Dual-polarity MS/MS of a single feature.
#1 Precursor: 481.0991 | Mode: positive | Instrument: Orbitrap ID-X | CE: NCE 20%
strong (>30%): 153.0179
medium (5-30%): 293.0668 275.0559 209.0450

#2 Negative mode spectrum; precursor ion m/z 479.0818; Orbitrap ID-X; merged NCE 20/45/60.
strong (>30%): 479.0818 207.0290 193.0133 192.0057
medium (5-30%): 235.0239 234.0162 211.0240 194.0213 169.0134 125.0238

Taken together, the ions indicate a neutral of 480.0918 from 481.0991 as [M+H]+, 480.0891 from 479.0818 as [M-H]-.
What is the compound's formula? C21H20O13. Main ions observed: from the [M-H]- precursor, 211.0240 C9H7O6-, 207.0290 C10H7O5-, 193.0133 C9H5O5-, 192.0057 C9H4O5-, 169.0134 C7H5O5-. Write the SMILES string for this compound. COc1c(O)cc2c(c1O)C1OC(COC(=O)c3cc(O)c(O)c(O)c3)C(O)C(O)C1OC2=O. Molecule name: 11-o-Galloylbergenin.
